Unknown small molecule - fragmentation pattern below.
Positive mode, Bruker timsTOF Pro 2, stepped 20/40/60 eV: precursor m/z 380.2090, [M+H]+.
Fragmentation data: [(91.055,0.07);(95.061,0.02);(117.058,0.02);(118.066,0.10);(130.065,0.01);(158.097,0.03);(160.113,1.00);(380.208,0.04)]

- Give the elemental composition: C21H25N5O2
- Which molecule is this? N-methyl-5-[(4-methyl-1H-pyrazol-1-yl)methyl]-N-{[2-(pyrrolidin-1-yl)phenyl]methyl}-1,2-oxazole-3-carboxamide
- Structural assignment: c1cccc(N2CCCC2)c1CN(C)C(=O)c1cc(Cn2cc(C)cn2)on1
